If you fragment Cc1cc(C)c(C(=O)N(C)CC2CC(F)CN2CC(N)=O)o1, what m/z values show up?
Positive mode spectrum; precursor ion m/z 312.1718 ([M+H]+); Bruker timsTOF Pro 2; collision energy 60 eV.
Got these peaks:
strong (>30%): 123.0444
medium (5-30%): 67.0545 80.0498 82.0653 94.0654 109.0649 114.0717
weak (<5%): 102.0712
